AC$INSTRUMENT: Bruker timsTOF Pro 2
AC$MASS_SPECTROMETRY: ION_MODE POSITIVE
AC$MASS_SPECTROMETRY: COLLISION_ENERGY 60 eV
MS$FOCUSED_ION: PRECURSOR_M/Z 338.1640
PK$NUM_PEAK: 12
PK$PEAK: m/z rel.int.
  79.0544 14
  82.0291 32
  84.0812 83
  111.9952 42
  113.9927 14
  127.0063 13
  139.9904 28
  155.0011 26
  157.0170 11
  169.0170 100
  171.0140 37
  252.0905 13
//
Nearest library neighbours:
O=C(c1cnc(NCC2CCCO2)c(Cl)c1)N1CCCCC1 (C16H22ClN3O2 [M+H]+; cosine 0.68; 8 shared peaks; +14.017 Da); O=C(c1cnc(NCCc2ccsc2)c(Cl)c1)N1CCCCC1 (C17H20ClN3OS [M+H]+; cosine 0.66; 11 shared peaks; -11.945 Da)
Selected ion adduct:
[M+H]+
Molecular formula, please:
C17H24ClN3O2
What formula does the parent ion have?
C17H25ClN3O2+
Fragment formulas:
169.0170 C7H6ClN2O+; 111.9952 C5H3ClN+; 84.0812 C5H10N+
Neutral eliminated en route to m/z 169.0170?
C10H19NO
What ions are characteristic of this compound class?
84.0812 = tetrahydropyridinium (piperidine type)
Molecular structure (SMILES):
O=C(c1cnc(NCCC2CCCO2)c(Cl)c1)N1CCCCC1
